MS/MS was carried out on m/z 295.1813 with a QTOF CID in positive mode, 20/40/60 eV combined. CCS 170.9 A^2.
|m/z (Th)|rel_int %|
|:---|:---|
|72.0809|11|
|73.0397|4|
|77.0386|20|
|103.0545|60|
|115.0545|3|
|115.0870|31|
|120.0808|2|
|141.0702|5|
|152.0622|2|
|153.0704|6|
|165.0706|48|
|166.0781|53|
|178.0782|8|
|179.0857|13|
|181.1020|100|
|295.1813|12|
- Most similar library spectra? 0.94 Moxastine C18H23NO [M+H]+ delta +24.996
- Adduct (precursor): [M+H]+
- Mass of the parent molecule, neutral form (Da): 294.1732
- Neutral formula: C19H22N2O
- Formula, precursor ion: C19H23N2O+
- Substructure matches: urea, benzene ring
- Putative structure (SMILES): O=C(NCC1CC1)NC(Cc1ccccc1)c1ccccc1
